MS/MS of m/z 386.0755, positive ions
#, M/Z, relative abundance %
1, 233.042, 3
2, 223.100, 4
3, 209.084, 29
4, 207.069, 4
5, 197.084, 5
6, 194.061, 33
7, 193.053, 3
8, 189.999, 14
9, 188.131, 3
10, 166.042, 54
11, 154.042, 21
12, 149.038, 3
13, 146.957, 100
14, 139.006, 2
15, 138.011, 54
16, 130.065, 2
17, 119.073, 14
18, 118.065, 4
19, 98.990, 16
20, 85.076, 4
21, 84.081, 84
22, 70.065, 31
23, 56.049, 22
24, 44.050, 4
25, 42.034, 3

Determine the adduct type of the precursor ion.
[M+H]+
Proposed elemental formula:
C16H20ClN3O2S2
Give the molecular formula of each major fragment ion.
209.084 C11H14ClN2+, 166.042 C9H9ClN+, 154.042 C8H9ClN+, 146.957 C4H3O2S2+, 138.011 C7H5ClN+, 84.081 C5H10N+, 70.065 C4H8N+, 56.049 C3H6N+
Suggested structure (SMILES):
O=S(=O)(NCCN1CCN(c2ccc(Cl)cc2)CC1)c1cccs1
Instrument:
Orbitrap ID-X
Collision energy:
NCE 60%
